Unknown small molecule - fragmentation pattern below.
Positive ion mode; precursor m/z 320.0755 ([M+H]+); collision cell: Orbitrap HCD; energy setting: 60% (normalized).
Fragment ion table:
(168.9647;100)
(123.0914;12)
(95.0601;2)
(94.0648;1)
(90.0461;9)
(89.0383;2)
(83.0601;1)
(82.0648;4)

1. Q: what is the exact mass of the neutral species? 319.0684
2. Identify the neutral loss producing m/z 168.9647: C8H13N3
3. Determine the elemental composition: C15H18BrN3
4. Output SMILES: Cc1nccn1CC1CN(Cc2ccccc2Br)C1
